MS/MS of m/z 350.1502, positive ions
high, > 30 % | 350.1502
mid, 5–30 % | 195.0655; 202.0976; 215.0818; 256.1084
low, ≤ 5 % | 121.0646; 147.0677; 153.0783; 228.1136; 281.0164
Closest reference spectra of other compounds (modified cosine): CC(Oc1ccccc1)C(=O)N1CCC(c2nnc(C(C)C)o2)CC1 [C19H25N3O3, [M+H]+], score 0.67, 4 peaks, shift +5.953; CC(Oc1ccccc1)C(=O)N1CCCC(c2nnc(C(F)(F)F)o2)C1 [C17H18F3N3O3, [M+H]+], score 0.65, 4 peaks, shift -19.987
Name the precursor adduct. [M+H]+
Molecule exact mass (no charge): 349.1426
Formula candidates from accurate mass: C20H19N3O3 (+0.8 ppm), C15H20ClN7O (+3.3 ppm), C18H24NO4P (-3.9 ppm), C10H25FN3O7P (+4.3 ppm); 31 CHNOPSFCl formulas within 5 ppm
Give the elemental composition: C20H19N3O3
Peak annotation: 256.1084 C14H14N3O2+, 202.0976 C11H12N3O+, 147.0677 C9H9NO+
Annotation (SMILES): Cc1ccc(Oc2ccc(NC(=O)C(C)Oc3ccccc3)cc2)nn1
Instrument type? Orbitrap ID-X
Collision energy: NCE 20
